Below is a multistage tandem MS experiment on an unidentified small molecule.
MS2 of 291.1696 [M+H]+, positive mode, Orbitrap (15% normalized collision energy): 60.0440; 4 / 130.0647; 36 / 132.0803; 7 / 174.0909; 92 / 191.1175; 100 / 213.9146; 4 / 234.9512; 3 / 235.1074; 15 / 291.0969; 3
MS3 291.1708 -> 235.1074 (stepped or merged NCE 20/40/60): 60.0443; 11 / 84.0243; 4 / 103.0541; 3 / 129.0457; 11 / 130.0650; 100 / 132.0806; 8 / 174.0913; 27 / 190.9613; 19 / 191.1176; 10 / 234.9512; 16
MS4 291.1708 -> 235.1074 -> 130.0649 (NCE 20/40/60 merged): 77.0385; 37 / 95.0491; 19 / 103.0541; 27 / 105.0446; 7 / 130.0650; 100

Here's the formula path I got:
C16H23N2O3+ -(C4H8)-> C12H15N2O3+ -(C3H7NO3)-> C9H8N+
Elemental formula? C16H22N2O3
State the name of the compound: Boc-d-tryptophanol
2D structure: CC(C)(C)OC(=O)NC(CO)Cc1c[nH]c2ccccc12
